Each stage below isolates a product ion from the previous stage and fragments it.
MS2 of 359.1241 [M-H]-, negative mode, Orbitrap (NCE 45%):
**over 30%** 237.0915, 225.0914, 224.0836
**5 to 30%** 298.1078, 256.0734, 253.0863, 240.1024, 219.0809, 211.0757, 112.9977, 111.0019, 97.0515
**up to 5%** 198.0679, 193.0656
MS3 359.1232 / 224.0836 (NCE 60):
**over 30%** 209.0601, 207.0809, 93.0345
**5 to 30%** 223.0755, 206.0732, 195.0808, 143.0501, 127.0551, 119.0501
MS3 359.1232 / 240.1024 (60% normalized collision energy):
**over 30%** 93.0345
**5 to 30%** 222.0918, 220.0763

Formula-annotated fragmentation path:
C18H19N2O6-, minus C3H7N2O4 gives C15H12O2-
C18H19N2O6-, minus C3H5NO4 gives C15H14NO2-
1. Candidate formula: C18H20N2O6
2. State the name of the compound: L,L-dityrosine
3. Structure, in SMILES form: c1cc(CC(N)C(=O)O)cc(-c2cc(CC(N)C(=O)O)ccc2O)c1O
